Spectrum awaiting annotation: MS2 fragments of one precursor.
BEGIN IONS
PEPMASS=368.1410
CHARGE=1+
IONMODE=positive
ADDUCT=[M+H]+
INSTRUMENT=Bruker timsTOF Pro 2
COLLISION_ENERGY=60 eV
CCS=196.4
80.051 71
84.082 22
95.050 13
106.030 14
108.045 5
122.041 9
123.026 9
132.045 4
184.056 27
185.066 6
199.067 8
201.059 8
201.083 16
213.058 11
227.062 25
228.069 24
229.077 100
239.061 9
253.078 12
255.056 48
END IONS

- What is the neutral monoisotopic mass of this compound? 367.1332
- Determine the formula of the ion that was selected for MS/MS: C20H19FN3O3+
- Fragment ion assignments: 255.056 C14H8FN2O2+; 253.078 C15H10FN2O+; 229.077 C13H10FN2O+; 227.062 C13H8FN2O+; 213.058 C13H8FNO+; 201.083 C12H10FN2+; 184.056 C12H7FN+; 84.082 C5H10N+
- What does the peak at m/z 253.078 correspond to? C15H10FN2O+
- Interpret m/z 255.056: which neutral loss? C6H11NO
- Formula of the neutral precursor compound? C20H18FN3O3
- double_bond_equivalents: 13
- Annotated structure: O=C1CCCCC(C(=O)Nc2ccc3nc(-c4ccc(F)cc4)oc3c2)N1
